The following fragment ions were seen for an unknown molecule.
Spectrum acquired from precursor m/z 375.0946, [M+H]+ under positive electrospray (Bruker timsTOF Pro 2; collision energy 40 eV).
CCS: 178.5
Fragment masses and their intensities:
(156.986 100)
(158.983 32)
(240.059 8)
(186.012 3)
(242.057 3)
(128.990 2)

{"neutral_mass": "374.0867", "precursor_ion": "C16H21ClFN2O3S+", "fragments": "240.059 C12H12ClFNO+; 186.012 C8H6ClFNO+", "formula": "C16H20ClFN2O3S", "rdbe": "7", "groups": "amide, sulfone, tertiary amine, benzene ring, piperidine, aryl fluoride, aryl chloride", "smiles": "O=C(c1ccc(F)cc1Cl)N1CCC(N2CCS(=O)(=O)CC2)CC1"}
